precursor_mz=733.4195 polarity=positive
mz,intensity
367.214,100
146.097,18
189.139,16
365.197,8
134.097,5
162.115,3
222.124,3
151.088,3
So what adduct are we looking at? [2M+H]+. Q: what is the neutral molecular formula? C21H26N4O2. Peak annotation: 367.214 C21H27N4O2+; 189.139 C12H17N2+; 146.097 C10H12N+. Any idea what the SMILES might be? CNC(=O)c1cccc(NC(=O)C(C)N2CCN(C)c3ccccc3C2)c1. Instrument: Bruker timsTOF Pro 2. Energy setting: 40 eV. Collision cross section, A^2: 270.3.
